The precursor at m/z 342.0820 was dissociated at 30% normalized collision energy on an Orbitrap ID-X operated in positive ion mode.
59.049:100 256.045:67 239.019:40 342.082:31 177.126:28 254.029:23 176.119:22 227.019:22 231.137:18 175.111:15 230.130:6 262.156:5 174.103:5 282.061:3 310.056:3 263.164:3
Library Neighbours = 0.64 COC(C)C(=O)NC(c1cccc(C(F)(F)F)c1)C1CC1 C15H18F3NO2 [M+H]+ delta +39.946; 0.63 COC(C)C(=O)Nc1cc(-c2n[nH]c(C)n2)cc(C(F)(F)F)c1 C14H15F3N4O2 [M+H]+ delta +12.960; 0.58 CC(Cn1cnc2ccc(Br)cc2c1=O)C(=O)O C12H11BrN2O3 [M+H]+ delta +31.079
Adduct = [M+H]+
Formula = C14H20BrN3O2
Fragments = 256.045 C10H15BrN3+; 254.029 C10H13BrN3+; 239.019 C10H12BrN2+; 231.137 C13H17N3O+; 230.130 C13H16N3O+; 227.019 C9H12BrN2+; 176.119 C10H14N3+; 59.049 C3H7O+
Smiles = COC(C)C(=O)N1CCc2c(Br)cnc(N(C)C)c2C1
